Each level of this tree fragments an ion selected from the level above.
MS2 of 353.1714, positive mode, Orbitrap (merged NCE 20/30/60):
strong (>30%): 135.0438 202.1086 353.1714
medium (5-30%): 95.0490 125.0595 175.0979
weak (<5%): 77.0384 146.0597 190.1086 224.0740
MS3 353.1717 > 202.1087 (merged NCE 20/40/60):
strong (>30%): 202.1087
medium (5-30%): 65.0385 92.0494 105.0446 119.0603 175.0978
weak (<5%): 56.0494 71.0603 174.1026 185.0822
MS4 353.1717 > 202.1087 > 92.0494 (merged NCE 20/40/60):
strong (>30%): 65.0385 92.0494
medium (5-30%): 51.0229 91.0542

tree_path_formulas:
C18H21N6O2+ -(C8H9NO2)-> C10H12N5+ -(C4H6N4)-> C6H6N+
adduct	[M+H]+
formula	C18H20N6O2
smiles	n1cc2c([nH]1)C(c1n[nH]c(CC)n1)CN(C(=O)c1ccc(OC)cc1)C2
name	3-ethyl-5-[5-(4-methoxybenzoyl)-2H,4H,5H,6H,7H-pyrazolo[4,3-c]pyridin-7-yl]-4H-1,2,4-triazole
